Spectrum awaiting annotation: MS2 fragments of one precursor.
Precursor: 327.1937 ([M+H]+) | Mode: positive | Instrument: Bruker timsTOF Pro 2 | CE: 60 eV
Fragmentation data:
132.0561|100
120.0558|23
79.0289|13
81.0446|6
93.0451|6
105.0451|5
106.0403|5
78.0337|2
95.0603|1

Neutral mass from [M+H]+: 327.1937 - 1.0073 = 326.1864 Da.
Considering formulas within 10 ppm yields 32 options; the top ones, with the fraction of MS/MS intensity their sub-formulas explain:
C14H23FN6O2 -0.7 ppm, 100%
C17H22N6O +2.8 ppm, 100%
C16H26N2O5 +6.9 ppm, 100%
Fragment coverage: C17H22N6O equals C16H26N2O5. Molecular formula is C17H22N6O (+2.8 ppm, RDBE 10).
Can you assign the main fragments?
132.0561 C7H6N3+, loss of C10H17N3O
120.0558 C6H6N3+, loss of C11H17N3O
93.0451 C5H5N2+, loss of C12H18N4O
81.0446 C4H5N2+, loss of C13H18N4O
79.0289 C4H3N2+, loss of C13H20N4O
Proposed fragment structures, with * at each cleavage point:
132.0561 *Cc1cnc2cnccn12
120.0558 *c1cnc2cnccn12
Spectrum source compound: CC(C)n1nccc1C1OCCC1NCc1cnc2cnccn12, C17H22N6O.
Note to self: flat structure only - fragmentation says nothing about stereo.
